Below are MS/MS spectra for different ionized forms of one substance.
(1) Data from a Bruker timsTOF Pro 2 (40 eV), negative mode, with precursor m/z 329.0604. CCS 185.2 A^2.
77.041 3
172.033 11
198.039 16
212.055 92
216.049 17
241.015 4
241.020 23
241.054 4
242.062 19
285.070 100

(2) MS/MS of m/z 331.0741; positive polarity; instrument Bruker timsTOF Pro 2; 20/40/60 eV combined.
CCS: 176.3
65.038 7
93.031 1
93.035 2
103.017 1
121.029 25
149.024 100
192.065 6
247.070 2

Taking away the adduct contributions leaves 330.0677 from 329.0604 as [M-H]-, 330.0668 from 331.0741 as [M+H]+.
{"formula": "C16H14N2O4S", "fragments": "from the [M-H]- precursor, 285.070 C15H13N2O2S-; 242.062 C14H12NOS-; 241.020 C13H7NO2S-; 216.049 C12H10NOS-; 212.055 C13H10NS-", "name": "4-[3-oxo-2-(thiophen-2-yl)piperazine-1-carbonyl]benzoic acid", "smiles": "O=C(O)c1ccc(C(=O)N2CCNC(=O)C2c2cccs2)cc1"}
